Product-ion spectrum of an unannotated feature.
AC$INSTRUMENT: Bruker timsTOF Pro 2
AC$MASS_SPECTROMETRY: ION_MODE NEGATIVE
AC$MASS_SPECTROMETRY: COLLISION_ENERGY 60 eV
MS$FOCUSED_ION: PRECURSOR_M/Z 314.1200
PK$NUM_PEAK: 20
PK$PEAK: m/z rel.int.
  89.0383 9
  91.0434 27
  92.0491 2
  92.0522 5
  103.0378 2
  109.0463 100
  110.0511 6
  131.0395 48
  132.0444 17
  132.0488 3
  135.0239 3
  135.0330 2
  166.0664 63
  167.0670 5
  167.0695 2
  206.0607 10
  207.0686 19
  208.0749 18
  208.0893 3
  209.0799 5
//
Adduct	[M-H]-
Formula	C18H18FNO3
Smiles	CC(C)OC(=O)c1ccc(NC(=O)Cc2ccccc2F)cc1
